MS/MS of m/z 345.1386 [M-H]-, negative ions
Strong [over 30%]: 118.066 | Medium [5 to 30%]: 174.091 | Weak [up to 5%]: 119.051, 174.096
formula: C17H22N4O2S
fragments: 174.091 C11H12NO-, 118.066 C8H8N-
smiles: CCC(=O)Nc1ccc(C(C)NC(=O)NCc2scnc2C)cc1
instrument: Bruker timsTOF Pro 2
collision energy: 60 eV
ccs: 182.4
